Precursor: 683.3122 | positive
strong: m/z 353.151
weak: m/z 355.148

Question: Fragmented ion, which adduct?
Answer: [2M+Na]+
Question: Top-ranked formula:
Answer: C15H26N2O4S
Question: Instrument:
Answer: Bruker timsTOF Pro 2
Question: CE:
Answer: 40 eV
Question: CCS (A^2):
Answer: 244.8
